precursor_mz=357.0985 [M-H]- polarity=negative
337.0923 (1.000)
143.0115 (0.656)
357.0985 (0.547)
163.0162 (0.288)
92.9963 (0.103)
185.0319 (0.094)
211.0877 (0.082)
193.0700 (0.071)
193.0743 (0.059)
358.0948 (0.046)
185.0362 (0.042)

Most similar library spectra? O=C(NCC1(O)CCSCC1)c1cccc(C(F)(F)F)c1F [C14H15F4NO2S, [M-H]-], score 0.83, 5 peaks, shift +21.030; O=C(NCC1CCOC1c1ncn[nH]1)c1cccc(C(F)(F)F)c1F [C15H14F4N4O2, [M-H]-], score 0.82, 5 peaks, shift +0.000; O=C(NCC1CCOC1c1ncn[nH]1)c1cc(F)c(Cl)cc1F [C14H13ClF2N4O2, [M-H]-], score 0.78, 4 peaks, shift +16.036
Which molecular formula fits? C15H14F4N4O2
Which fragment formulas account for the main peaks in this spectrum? 337.0923 C15H12F3N4O2-; 193.0743 C8H9N4O2-; 163.0162 C7H3F4-; 143.0115 C7H2F3-
Please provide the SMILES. O=C(NCC1CCOC1c1ncn[nH]1)c1cc(C(F)(F)F)ccc1F
Instrument: Bruker timsTOF Pro 2
Collision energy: stepped 20/40/60 eV
Collision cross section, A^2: 182.5
